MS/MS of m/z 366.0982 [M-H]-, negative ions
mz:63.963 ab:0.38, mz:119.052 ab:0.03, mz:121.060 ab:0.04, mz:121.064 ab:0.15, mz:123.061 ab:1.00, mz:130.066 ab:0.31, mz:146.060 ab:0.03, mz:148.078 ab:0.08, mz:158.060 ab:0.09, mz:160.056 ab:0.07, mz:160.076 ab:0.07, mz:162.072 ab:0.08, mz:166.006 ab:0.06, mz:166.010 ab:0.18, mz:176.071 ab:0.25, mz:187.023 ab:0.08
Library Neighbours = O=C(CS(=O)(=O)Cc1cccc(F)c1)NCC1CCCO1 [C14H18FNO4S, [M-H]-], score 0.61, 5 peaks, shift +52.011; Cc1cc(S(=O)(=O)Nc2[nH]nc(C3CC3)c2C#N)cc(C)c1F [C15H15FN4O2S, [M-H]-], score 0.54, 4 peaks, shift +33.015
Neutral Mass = 367.1054
Formula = C18H19F2NO3S
Precursor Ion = C18H18F2NO3S-
Fragments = 130.066 C9H8N-, 123.061 C8H8F-, 63.963 O2S-
Smiles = Cc1ccc(CS(=O)(=O)N2CC(O)CC2c2cccc(F)c2)c(F)c1
Instrument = Bruker timsTOF Pro 2
Collision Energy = 40 eV
Ccs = 176.5
